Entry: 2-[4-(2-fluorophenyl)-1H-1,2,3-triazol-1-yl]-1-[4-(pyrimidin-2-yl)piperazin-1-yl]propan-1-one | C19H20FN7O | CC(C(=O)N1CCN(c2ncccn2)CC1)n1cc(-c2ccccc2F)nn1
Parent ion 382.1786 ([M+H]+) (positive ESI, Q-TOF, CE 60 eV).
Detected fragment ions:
79.0299 | 22% / 96.0563 | 71% / 108.0562 | 49% / 120.0562 | 100% / 122.0718 | 63% "C6H8N3+" / 146.0717 | 15% "C8H8N3+" / 148.0875 | 56% / 149.0850 | 12%
